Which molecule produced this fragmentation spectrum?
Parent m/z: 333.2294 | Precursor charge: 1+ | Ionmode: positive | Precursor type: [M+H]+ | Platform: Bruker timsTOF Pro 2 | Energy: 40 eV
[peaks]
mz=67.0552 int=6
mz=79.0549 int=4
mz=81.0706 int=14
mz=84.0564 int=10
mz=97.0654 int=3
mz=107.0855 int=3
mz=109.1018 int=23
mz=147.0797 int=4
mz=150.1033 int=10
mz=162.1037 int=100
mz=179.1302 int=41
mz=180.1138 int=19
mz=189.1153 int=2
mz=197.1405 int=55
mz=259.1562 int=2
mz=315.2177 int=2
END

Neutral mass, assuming [M+H]+: 333.2294 - 1.0073 = 332.2221 Da.
How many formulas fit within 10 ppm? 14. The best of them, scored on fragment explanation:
C15H29FN4O3 -0.7 ppm, 99%
C16H33N2O3P -2.3 ppm, 99%
C18H28N4O2 +2.7 ppm, 100%
C11H25FN10O +7.3 ppm, 99%
Candidate C18H28N4O2 preferred (+2.7 ppm, RDBE 7); candidates such as C15H29FN4O3 achieve the same coverage only with more heteroatom kinds.
Consistent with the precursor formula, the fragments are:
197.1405 C9H17N4O+, loss of C9H12O
180.1138 C9H14N3O+, loss of C9H15NO
179.1302 C9H15N4+, loss of C9H14O2
162.1037 C9H12N3+, loss of C9H17NO2
150.1033 C8H12N3+, loss of C10H17NO2
109.1018 C8H13+, loss of C10H16N4O2
81.0706 C6H9+, loss of C12H20N4O2
Proposed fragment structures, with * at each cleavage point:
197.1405 *NCC1CC(c2nncn2C)CC1O
180.1138 *CC1CC(c2nncn2C)CC1O
179.1302 *NCC1CC(c2nncn2C)CC1*
162.1037 *CC1CC(c2nncn2C)CC1*
The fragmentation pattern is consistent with Cn1cnnc1C1CC(O)C(CNC(=O)C2(C3CCC3)CCC2)C1, formula C18H28N4O2.
